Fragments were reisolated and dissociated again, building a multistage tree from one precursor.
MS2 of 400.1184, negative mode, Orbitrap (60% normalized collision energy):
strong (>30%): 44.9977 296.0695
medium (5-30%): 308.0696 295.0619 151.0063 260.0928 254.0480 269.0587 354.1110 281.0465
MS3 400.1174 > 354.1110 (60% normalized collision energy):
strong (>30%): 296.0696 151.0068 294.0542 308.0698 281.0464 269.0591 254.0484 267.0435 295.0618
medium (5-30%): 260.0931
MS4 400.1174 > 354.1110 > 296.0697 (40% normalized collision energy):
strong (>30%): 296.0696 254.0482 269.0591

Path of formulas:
C19H19ClN5O3- -(CH2O2)-> C18H17ClN5O- -(C3H6O)-> C15H11ClN5-
ADDUCT	[M+HCOO]-
FORMULA	C18H18ClN5O
SMILES	OCCCNc1cc(-c2ccnc(Nc3cccc(Cl)c3)n2)ccn1
